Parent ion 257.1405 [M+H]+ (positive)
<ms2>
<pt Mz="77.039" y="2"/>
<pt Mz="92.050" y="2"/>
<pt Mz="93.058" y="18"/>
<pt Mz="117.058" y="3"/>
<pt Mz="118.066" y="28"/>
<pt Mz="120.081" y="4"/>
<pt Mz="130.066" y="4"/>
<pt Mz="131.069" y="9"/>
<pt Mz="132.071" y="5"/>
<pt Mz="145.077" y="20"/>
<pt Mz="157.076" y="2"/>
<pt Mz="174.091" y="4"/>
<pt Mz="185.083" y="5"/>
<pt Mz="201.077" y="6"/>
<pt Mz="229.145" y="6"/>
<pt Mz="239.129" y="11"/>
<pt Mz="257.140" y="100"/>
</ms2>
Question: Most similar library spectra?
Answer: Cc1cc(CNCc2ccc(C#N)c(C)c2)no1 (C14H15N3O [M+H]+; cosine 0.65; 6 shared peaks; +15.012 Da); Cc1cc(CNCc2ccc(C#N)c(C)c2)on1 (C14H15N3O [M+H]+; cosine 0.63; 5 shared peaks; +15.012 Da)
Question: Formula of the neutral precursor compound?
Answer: C14H16N4O
Question: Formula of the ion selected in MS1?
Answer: C14H17N4O+
Question: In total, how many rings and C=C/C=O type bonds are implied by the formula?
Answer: 9
Question: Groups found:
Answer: amide, pyridine, pyrazole
Question: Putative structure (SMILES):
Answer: Cc1cc(-c2cc(NC(=O)C3(C)CC3)[nH]n2)ccn1
Question: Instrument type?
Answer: Bruker timsTOF Pro 2
Question: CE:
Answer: stepped 20/40/60 eV
Question: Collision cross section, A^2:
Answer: 165.6
